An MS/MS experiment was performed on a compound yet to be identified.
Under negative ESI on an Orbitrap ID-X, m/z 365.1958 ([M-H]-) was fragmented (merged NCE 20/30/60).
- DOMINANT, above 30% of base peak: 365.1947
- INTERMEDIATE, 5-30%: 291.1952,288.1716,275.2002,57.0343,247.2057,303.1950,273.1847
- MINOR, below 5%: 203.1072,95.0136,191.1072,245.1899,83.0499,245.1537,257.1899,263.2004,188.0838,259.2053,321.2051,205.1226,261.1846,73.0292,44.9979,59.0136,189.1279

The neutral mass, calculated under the [M-H]- assumption, is 365.1958 + 1.0073 = 366.2031 Da.
Tolerance 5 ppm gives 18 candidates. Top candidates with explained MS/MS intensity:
C14H31N4O5P -0.4 ppm, 89%
C15H31ClN4O4 -0.8 ppm, 85%
C13H27FN6O5 +1.0 ppm, 81%
C20H30O6 -3.2 ppm, 100%
C14H28F2N6OS +4.8 ppm, 87%
Highest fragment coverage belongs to C20H30O6, which deviates by -3.2 ppm and has RDBE 6.
Diagnostic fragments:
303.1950 C19H27O3-, loss of CH2O3
291.1952 C18H27O3-, loss of C2H2O3
288.1716 C18H24O3-, loss of C2H5O3
275.2002 C18H27O2-, loss of C2H2O4
273.1847 C18H25O2-, loss of C2H4O4
247.2057 C17H27O-, loss of C3H2O5
57.0343 C3H5O-, loss of C17H24O5
Fragment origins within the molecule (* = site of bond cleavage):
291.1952 *C=C(*)CCC1(C)C(C)CCC2(C)C1CC(O)C(O)C21CO1
What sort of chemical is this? Furanones
The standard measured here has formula C20H30O6 and structure CC1CCC2(C)C(CC(O)C(O)C23CO3)C1(C)CCC1=CC(=O)OC1O.
